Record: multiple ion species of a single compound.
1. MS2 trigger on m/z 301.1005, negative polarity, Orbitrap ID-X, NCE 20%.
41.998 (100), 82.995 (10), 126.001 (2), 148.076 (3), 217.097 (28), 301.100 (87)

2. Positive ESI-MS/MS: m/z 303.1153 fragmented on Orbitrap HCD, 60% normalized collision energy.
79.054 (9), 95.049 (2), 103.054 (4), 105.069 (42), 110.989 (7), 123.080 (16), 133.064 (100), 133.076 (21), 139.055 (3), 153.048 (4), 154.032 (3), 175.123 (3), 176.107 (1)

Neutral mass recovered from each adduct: 302.1078 from 301.1005 as [M-H]-; 302.1080 from 303.1153 as [M+H]+.
Which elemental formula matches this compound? C16H18N2O2S. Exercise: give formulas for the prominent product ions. from the [M+H]+ precursor, 153.048 C7H9N2S+, 133.064 C9H9O+, 110.989 C5H3OS+, 105.069 C8H9+, 103.054 C8H7+. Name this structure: N-(2-{[(3,4-dimethylphenyl)carbonyl]amino}ethyl)thiophene-2-carboxamide. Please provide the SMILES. Cc1ccc(C(=O)NCCNC(=O)c2cccs2)cc1C.
